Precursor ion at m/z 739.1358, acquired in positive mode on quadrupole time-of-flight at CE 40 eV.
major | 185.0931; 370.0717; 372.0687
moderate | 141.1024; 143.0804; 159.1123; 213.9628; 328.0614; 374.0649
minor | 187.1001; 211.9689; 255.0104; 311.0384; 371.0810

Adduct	[2M+H]+
Formula	C16H17Cl2N3O3
Groups	amide, benzene ring, indole, morpholine, aryl chloride
Smiles	C1CN(C(=O)c2[nH]c3ccc(Cl)cc3c2Cl)CC(CNC(C)=O)O1
